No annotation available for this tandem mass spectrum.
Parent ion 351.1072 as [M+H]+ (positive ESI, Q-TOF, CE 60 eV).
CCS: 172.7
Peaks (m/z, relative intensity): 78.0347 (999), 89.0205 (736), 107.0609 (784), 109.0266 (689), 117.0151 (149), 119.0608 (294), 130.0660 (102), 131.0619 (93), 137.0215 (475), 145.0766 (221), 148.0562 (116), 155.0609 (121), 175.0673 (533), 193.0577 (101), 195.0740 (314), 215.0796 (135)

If [M+H]+ is correct, the neutral compound is 351.1072 - 1.0073 = 350.0999 Da.
Accurate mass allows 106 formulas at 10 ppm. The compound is C16H13F3N4O2 (+2.5 ppm, 11 rings plus double bonds).
Interpreting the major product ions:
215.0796 C10H10F3N2+, loss of C6H4N2O2
193.0577 C10H7F2N2+, loss of C6H7FN2O2
145.0766 C9H9N2+, loss of C7H5F3N2O2
119.0608 C7H7N2+, loss of C9H7F3N2O2
109.0266 C4H4F3+, loss of C12H10N4O2
107.0609 C6H7N2+, loss of C10H7F3N2O2
89.0205 C4H3F2+, loss of C12H11FN4O2
Cleaved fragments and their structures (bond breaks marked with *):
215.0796 *C1(C(F)(F)F)CCN(c2ccccn2)C1
145.0766 *C1(*)CCN(c2ccccn2)C1
This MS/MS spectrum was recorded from FC(F)(F)C1(c2nc(-c3ccco3)no2)CCN(c2ccccn2)C1, which has the formula C16H13F3N4O2.
